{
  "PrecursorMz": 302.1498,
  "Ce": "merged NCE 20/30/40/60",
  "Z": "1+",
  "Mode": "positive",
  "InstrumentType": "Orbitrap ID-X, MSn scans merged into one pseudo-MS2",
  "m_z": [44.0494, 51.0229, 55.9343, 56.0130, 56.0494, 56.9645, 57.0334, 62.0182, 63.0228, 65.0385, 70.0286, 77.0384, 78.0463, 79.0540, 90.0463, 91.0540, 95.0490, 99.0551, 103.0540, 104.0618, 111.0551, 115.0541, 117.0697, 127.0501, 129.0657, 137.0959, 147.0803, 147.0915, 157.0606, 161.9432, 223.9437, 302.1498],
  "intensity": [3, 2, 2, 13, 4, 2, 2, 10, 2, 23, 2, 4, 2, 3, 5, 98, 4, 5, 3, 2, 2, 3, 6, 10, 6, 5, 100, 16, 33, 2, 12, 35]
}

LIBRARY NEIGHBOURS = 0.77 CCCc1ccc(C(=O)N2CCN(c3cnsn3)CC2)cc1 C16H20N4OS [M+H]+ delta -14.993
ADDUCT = [M+H]+
NEUTRAL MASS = 301.1426
CANDIDATE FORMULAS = C16H19N3O3 (-0.4 ppm), C11H20ClN7O (+2.4 ppm), C10H20N7O2P (+3.0 ppm), C11H22F3N3OS (-3.5 ppm), C10H25Cl2N5O (-3.6 ppm); 15 CHNOPSFCl formulas within 5 ppm
FORMULA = C16H19N3O3
FRAGMENTS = 147.0915 C9H11N2+, 147.0803 C10H11O+, 91.0540 C7H7+
SMILES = CCCc1ccc(C(=O)N2CC(N3C(=O)CNC3=O)C2)cc1
